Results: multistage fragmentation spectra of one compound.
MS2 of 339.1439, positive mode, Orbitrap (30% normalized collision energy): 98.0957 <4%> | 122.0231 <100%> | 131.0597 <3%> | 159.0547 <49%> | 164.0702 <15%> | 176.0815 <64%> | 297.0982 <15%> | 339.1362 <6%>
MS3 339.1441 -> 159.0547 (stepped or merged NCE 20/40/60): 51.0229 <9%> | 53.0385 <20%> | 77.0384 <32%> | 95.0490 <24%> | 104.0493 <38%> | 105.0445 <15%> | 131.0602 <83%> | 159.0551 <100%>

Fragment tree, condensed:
C18H19N4O3+ -(C9H12N2O2)-> C9H7N2O+
Anyone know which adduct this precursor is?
[M+H]+
What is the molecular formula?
C18H18N4O3
Proposed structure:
CC(=O)Nc1ccc(C=NNC(=O)CNC(=O)c2ccccc2)cc1
